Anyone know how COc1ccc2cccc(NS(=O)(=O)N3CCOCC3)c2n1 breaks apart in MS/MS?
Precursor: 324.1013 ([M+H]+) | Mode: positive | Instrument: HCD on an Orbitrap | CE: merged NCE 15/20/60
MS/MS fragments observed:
324.1015;8 = C14H18N3O4S+,
237.0329;67 = C10H9N2O3S+,
173.0710;100 = C10H9N2O+,
161.0704;18 = C9H9N2O+,
158.0469;6,
155.0598;6 = C10H7N2+,
146.0595;5 = C9H8NO+,
145.0755;15 = C9H9N2+,
143.0598;31 = C9H7N2+,
128.0490;5,
116.0490;16 = C8H6N+,
88.0755;7 = C4H10NO+
